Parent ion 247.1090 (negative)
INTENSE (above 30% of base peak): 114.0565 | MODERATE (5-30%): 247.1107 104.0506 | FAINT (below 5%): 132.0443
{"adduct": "[M-H]-", "neutral_mass": "248.1161", "candidate_formulas": "C13H16N2O3 (+0.7 ppm), C8H17ClN6O (+4.2 ppm), C8H16F4N2O2 (+6.0 ppm), C12H21ClO3 (-6.6 ppm); 10 CHNOPSFCl formulas within 10 ppm", "formula": "C13H16N2O3", "fragments": "114.0565 C5H8NO2-; 104.0506 C7H6N-", "smiles": "O=C(O)C1CCCN1C(=O)CCc1ccncc1", "name": "(2R)-1-[3-(pyridin-4-yl)propanoyl]pyrrolidine-2-carboxylic acid", "instrument": "Bruker timsTOF Pro 2", "collision_energy": "20 eV", "ccs": "158.4"}
